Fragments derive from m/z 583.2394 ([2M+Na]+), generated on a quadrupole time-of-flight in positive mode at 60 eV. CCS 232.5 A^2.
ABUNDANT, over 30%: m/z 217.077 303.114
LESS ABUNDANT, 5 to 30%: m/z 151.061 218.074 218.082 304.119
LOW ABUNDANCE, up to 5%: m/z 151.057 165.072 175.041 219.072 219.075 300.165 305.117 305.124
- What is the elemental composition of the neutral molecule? C14H20N2O2S
- Precursor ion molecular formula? C28H40N4NaO4S2+
- Write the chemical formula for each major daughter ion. 303.114 C14H20N2NaO2S+; 217.077 C10H14N2NaS+
- What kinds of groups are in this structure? lactone; tertiary amine; thiazole
- What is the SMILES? CC1CC(N(C)Cc2nc3c(s2)CCCC3)C(=O)O1
